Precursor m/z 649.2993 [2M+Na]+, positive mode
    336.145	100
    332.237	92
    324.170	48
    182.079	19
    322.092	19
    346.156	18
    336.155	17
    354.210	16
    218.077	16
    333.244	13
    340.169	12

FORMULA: C16H19N5O2
INSTRUMENT: Bruker timsTOF Pro 2
COLLISION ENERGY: 40 eV
CCS: 247.8
